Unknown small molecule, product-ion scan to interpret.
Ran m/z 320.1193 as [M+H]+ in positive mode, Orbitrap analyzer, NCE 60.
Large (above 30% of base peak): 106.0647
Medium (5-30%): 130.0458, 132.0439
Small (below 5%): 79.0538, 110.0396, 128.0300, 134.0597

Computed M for [M+H]+: 320.1193 - 1.0073 = 319.1120
Accurate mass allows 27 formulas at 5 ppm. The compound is C16H15F2N3O2 (-3.8 ppm, 10 rings plus double bonds).
Observed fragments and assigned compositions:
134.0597 C8H8NO+, loss of C8H8F2N2O
132.0439 C8H6NO+, loss of C8H10F2N2O
130.0458 C6H6F2N+, loss of C10H10N2O2
110.0396 C6H5FN+, loss of C10H11FN2O2
106.0647 C7H8N+, loss of C9H8F2N2O2
The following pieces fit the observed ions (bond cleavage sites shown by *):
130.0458 *Nc1c(F)cccc1F
106.0647 *Cc1ccc(N*)cc1
Formula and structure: C16H15F2N3O2; CNC(=O)Cc1ccc(NC(=O)Nc2c(F)cccc2F)cc1
